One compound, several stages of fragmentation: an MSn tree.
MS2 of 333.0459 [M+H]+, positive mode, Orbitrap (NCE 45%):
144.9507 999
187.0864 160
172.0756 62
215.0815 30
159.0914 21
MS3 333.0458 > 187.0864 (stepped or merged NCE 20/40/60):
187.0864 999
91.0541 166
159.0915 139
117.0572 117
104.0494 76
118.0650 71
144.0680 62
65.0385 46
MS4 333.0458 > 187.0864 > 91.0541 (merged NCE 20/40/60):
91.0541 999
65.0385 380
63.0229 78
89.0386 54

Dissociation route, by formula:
C16H14ClN2O2S+ -(C5H3ClOS)-> C11H11N2O+ -(C4H4N2O)-> C7H7+
Question: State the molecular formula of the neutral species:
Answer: C16H13ClN2O2S
Question: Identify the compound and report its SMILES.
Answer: Cc1coc(-c2cc(NC(=O)c3ccc(Cl)s3)ccc2C)n1
